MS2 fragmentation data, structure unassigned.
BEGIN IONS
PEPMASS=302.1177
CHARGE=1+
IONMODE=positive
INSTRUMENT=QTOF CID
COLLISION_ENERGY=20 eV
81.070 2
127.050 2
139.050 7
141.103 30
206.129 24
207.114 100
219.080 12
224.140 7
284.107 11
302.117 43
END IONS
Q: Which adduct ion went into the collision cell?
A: [M+H]+
Q: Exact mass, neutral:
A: 301.1096
Q: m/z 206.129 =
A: C11H16N3O+
Q: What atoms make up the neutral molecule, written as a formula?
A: C12H19N3O4S
Q: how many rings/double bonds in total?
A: 5
Q: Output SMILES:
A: Cc1cc(C(=O)N2CCCCC2CNS(C)(=O)=O)no1
